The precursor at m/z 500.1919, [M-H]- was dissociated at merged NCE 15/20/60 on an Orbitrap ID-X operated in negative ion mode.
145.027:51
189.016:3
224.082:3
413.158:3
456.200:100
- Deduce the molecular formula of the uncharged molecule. C25H26F3N5O3
- For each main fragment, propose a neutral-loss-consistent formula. 456.200 C24H25F3N5O-, 145.027 C7H4F3-
- Please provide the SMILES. CN(C)c1nc(Cc2ccc(NC(=O)c3ccc(C(F)(F)F)cc3)cc2)nc(N(C)C)c1CC(=O)O
